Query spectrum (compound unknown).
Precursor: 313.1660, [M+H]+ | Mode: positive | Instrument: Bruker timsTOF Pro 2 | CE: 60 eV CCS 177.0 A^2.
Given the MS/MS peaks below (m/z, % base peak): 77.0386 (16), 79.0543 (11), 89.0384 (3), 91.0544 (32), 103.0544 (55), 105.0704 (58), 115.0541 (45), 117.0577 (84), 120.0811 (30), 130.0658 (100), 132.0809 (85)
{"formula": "C17H20N4O2", "groups": "lactam; tertiary amine; benzene ring; piperazine", "name": "4-[(5-cyclobutyl-1,2,4-oxadiazol-3-yl)methyl]-5-phenylpiperazin-2-one", "smiles": "O=C1CN(Cc2noc(C3CCC3)n2)C(c2ccccc2)CN1"}
